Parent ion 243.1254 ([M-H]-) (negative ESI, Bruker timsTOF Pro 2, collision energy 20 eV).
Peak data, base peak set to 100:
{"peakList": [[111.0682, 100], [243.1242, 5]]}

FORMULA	C13H16N4O
PRECURSOR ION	C13H15N4O-
FRAGMENTS	111.0682 C4H7N4-
SMILES	N(Cc1n[nH]c(C)n1)C(=O)Cc1cccc(C)c1
